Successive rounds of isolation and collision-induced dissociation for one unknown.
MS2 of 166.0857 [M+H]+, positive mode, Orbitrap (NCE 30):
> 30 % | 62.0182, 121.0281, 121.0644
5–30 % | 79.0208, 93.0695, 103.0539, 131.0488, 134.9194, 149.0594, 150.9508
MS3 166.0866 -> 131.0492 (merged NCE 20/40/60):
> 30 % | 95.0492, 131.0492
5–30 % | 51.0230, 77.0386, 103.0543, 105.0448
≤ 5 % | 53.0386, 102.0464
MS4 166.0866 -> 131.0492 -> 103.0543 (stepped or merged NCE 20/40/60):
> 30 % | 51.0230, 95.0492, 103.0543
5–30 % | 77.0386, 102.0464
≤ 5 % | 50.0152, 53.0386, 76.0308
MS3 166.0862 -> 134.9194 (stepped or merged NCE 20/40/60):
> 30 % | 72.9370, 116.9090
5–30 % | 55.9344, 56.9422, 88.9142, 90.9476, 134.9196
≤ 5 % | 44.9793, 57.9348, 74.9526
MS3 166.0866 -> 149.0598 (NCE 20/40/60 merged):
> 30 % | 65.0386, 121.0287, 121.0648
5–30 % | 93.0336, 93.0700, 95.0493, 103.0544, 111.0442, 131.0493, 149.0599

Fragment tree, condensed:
C9H12NO2+ -(H5NO)-> C9H7O+ -(CO)-> C8H7+
C9H12NO2+ -(H3N)-> C9H9O2+
FORMULA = C9H11NO2
SMILES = CCOc1ccccc1C(N)=O
NAME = 2-ETHOXYBENZAMIDE
